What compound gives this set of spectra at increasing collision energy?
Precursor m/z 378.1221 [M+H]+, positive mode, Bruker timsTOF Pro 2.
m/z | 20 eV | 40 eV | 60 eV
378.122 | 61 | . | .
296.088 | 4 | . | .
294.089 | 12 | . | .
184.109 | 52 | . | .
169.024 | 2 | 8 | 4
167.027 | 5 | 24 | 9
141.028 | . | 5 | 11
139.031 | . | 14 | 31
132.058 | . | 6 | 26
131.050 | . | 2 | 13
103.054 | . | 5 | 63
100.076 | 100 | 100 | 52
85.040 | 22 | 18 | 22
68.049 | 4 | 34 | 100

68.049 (C4H6N+) becomes the base peak at high energy, while 100.076 (C5H10NO+) holds that role at low energy.
Q: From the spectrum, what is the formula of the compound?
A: C18H20ClN3O4
Q: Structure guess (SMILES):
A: C1c2cc(Cl)ccc2OCC1C(=O)N1CC(OC)CC1c1nnc(C)o1
